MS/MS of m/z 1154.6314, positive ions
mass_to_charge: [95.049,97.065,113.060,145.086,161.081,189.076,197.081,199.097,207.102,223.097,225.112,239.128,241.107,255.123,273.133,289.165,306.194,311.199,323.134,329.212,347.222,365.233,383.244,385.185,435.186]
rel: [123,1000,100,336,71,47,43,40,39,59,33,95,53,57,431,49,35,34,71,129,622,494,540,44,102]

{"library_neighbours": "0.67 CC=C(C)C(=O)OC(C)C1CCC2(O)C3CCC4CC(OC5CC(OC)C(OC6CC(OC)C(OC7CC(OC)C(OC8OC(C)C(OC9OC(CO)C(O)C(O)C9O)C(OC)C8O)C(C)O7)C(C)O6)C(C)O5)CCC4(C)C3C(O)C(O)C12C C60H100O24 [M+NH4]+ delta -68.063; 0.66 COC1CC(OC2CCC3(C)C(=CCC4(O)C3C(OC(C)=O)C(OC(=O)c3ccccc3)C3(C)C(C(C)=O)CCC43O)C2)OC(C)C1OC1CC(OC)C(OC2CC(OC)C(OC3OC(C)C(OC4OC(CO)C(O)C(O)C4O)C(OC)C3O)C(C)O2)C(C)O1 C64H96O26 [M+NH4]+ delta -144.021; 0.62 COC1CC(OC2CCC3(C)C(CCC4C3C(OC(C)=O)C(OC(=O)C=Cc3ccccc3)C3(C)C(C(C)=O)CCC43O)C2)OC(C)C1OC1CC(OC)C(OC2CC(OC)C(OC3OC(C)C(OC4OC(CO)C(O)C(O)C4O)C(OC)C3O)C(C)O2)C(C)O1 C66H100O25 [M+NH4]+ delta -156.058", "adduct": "[M+NH4]+", "formula": "C55H92O24", "fragments": "435.186 C19H31O11+, 383.244 C21H35O6+, 365.233 C21H33O5+, 347.222 C21H31O4+, 329.212 C21H29O3+", "class": "Steroids and steroid derivatives / Steroidal glycosides", "smiles": "COC1CC(OC2CCC3(C)C(=CCC4(O)C3C(O)C(O)C3(C)C(C(C)O)CCC43O)C2)OC(C)C1OC1CC(OC)C(OC2CC(OC)C(OC3OC(C)C(OC4OC(CO)C(O)C(O)C4O)C(OC)C3O)C(C)O2)C(C)O1", "reported_from": "Hoya carnosa", "instrument": "Orbitrap ID-X", "collision_energy": "NCE 15"}
